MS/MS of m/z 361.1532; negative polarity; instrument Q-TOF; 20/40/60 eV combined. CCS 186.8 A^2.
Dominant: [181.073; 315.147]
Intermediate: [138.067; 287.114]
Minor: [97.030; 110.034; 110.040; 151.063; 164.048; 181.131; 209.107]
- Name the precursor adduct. [M+HCOO]-
- Based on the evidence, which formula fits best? C16H20N4O3
- Identify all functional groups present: amide; benzene ring
- Structure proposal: CCOc1ccccc1CNC(=O)C1CCc2n[nH]c(=O)n2C1
